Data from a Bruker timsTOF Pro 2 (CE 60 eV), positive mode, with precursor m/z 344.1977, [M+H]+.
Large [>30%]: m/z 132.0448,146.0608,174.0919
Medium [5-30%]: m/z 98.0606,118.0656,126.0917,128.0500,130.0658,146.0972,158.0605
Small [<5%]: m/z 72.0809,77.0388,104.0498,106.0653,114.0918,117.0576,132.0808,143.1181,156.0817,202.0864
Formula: C19H25N3O3
Groups: amide; lactam; benzene ring; pyrrolidine
Smiles: O=C(CCC1Cc2ccccc2NC1=O)NCCC(=O)N1CCCC1
Name: 3-(2-oxo-1,2,3,4-tetrahydroquinolin-3-yl)-N-[3-oxo-3-(pyrrolidin-1-yl)propyl]propanamide
